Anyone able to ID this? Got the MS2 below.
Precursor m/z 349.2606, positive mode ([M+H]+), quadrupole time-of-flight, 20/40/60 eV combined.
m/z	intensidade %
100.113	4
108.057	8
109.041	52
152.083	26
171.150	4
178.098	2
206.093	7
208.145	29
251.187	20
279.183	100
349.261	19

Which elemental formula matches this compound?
C19H32N4O2
Structure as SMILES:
CCC(CC)n1nc(C)cc1C(=O)N1CCN(CC(C)C)C(=O)C1C
